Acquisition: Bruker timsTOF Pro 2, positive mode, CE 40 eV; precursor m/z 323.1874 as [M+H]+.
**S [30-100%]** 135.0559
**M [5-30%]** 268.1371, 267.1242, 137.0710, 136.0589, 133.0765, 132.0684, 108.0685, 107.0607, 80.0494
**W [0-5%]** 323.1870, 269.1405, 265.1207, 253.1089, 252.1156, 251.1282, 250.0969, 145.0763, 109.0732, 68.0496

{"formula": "C19H22N4O", "smiles": "c1ccc2c(c1)N(C(=O)c1ccc(NC)nc1)CCN2CC1CC1"}
